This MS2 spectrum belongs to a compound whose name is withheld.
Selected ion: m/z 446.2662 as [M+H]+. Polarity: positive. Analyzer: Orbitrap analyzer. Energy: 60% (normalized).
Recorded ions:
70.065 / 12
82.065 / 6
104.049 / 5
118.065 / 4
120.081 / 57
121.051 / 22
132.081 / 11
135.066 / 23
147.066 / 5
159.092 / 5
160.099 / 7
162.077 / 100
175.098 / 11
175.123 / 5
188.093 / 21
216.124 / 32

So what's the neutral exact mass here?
445.2590
What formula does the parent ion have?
C25H32N7O+
Which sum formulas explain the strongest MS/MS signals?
216.124 C11H14N5+, 162.077 C7H8N5+, 120.081 C8H10N+
What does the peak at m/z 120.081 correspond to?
C8H10N+
Assign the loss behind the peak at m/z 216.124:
C14H18N2O
Elemental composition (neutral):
C25H31N7O
Degree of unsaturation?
14
Which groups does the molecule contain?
tertiary amine, aniline nitrogen, benzene ring, piperidine, piperazine, alkyne
Canonical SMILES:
Cc1nnc2ccc(N3CCC(OCC#CCN4CCN(c5ccccc5)CC4)CC3)nn12
